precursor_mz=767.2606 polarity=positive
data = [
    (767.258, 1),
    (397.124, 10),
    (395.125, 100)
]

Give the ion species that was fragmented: [2M+Na]+. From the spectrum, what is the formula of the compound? C19H21ClN4O2. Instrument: Bruker timsTOF Pro 2. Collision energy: 20 eV. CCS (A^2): 279.0.
